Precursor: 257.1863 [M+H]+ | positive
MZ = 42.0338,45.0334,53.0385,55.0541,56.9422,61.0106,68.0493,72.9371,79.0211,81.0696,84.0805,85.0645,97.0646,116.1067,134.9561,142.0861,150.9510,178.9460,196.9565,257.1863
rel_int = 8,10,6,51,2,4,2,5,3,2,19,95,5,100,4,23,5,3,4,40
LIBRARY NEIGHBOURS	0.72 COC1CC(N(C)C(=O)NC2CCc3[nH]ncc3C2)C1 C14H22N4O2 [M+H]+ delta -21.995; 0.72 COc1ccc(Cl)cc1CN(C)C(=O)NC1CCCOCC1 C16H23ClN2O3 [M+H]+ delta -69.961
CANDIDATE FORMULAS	C13H24N2O3 (+1.3 ppm)
FORMULA	C13H24N2O3
PRECURSOR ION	C13H25N2O3+
SMILES	COC1CC(N(C)C(=O)NCC2CCCOC2)C1
INSTRUMENT	Orbitrap ID-X, MSn scans merged into one pseudo-MS2
COLLISION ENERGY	merged NCE 20/30/40/60
